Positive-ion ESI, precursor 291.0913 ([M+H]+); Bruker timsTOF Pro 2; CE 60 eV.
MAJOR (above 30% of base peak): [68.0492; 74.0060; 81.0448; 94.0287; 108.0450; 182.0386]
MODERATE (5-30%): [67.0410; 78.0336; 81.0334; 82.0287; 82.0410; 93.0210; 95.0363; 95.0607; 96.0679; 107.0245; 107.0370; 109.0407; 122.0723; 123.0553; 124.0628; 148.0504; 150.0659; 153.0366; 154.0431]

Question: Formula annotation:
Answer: C13H14N4O2S
Question: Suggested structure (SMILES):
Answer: Cn1c(SCc2c(C)noc2C)nnc1-c1ccco1
